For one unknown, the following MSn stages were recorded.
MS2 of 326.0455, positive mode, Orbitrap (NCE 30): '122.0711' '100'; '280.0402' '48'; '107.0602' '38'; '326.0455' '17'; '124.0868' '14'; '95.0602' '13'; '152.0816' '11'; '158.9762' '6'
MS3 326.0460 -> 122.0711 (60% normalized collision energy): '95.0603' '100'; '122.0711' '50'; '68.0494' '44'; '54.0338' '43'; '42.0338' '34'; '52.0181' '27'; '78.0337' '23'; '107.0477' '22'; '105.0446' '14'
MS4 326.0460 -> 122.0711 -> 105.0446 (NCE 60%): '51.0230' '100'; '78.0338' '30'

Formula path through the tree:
C14H14Cl2N3O2+ -(C8H6Cl2O2)-> C6H8N3+ -(H3N)-> C6H5N2+
1. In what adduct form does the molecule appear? [M+H]+
2. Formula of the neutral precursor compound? C14H13Cl2N3O2
3. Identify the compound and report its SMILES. c1(Cl)cc(Cl)cc(C(O)C(=O)N2CCc3[nH]ncc3C2)c1
